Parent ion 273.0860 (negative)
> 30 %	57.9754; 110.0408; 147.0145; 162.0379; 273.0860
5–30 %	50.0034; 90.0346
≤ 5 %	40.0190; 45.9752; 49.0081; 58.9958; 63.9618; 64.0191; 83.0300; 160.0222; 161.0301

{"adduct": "[M-H]-", "formula": "C15H15FN2S", "precursor_ion": "C15H14FN2S-", "smiles": "CC(NC(=S)Nc1ccc(F)cc1)c1ccccc1", "instrument": "Orbitrap ID-X, MSn scans merged into one pseudo-MS2", "collision_energy": "NCE 15/20/40/60 merged"}
